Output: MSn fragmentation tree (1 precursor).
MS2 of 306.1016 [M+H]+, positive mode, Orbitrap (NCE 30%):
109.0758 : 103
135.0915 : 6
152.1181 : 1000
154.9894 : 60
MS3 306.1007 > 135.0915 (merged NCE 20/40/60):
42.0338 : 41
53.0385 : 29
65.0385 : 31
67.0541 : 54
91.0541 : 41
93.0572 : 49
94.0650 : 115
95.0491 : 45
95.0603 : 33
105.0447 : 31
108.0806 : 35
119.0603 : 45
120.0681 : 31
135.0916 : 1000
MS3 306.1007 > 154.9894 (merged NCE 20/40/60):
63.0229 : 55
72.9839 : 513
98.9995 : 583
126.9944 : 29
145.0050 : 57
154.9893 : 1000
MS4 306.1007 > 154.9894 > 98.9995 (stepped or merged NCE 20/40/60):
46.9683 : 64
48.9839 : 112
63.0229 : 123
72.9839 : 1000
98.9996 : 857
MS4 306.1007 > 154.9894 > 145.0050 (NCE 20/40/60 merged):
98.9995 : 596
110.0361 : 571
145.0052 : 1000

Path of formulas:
C15H17ClN3O2+ -(C7H6ClNO2)-> C8H11N2+
C15H17ClN3O2+ -(C8H13N3)-> C7H4ClO2+ -(C2O2)-> C5H4Cl+
Deduce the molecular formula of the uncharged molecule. C15H16ClN3O2
Write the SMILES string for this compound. Cn1ncc2c1CCCN(C(=O)c1ccc(Cl)cc1O)C2
